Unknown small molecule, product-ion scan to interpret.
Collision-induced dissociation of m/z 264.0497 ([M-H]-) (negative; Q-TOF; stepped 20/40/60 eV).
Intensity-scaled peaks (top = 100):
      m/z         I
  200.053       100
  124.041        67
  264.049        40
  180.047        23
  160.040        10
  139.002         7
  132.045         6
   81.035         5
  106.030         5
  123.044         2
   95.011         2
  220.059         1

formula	C10H10F3NO4
smiles	Cc1ccc(C(=O)NC(CC(=O)O)C(F)(F)F)o1
